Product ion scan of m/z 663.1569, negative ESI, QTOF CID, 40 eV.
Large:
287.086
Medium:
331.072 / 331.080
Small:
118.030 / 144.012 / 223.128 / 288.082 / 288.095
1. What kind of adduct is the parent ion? [2M-H]-
2. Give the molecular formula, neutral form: C16H16N2O4S
3. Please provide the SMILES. c1(S(=O)(=O)N2CC3(CC3)c3ccccc32)cc(C(=O)O)n(C)c1
